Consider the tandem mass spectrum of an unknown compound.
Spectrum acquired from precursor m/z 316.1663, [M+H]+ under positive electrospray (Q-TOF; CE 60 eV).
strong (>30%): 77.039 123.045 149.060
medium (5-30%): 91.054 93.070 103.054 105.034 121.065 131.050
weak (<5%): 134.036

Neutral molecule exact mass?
315.1583
What's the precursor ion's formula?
C17H22N3O3+
Which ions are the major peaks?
149.060 C9H9O2+, 123.045 C7H7O2+, 77.039 C6H5+
Annotation, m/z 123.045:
C7H7O2+
For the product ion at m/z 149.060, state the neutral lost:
C8H13N3O
Diagnostic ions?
91.054 = benzyl/tropylium, 77.039 = phenyl
Neutral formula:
C17H21N3O3
Calc. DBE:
9
Predicted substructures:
methoxy; tertiary amine; benzene ring; pyrrolidine; imidazole
Proper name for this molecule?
2-[(4R)-1-[(2,3-dihydro-1,4-benzodioxin-6-yl)methyl]-4-methoxypyrrolidin-2-yl]-1H-imidazole
Enter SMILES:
C1(c2ncc[nH]2)CC(OC)CN1Cc1ccc2c(c1)OCCO2
